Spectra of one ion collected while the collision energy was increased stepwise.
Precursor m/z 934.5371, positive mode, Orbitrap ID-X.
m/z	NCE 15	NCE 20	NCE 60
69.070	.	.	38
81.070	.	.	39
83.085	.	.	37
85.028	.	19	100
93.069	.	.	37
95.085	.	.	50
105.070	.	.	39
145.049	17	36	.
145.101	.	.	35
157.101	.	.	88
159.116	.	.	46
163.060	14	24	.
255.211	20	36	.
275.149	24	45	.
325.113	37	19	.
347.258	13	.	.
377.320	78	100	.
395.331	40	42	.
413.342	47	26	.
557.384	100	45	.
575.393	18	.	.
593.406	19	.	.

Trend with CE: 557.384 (C34H53O6+) dominant early, 85.028 (C4H5O2+) dominant late.
Adduct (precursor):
[M+NH4]+
What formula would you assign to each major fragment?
593.406 C34H57O8+; 575.393 C34H55O7+; 557.384 C34H53O6+; 325.113 C12H21O10+; 275.149 C13H23O6+; 163.060 C6H11O5+; 145.049 C6H9O4+; 85.028 C4H5O2+
Empirical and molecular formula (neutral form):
C46H76O18
Name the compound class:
Lipids and lipid-like molecules > Steroids and steroid derivatives > Steroidal glycosides
Q: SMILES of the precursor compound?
C1(CO)OC(OCC2OC(OC3CC4=CCC5C6CCC(C(C)C(CC(C)=C(C)C)OC7OC(CO)C(O)C(O)C7O)C6(C)CCC5C4(C)C(O)C3)C(O)C(O)C2O)C(O)C(O)C1O
Chemical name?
challenge-130
